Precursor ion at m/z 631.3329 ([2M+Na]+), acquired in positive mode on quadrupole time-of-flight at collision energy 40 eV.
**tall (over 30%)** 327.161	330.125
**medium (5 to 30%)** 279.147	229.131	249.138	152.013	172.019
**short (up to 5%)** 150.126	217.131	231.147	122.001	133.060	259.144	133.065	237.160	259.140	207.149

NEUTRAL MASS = 304.1711
FORMULA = C13H22F2N4O2
PRECURSOR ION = C26H44F4N8NaO4+
RDBE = 4
GROUPS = amide; alcohol
NAME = 1-(1,1-difluoro-2-hydroxyethyl)-N-ethyl-N-(2-ethylbutyl)-1H-1,2,3-triazole-4-carboxamide
SMILES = CCC(CC)CN(CC)C(=O)c1cn(C(F)(F)CO)nn1
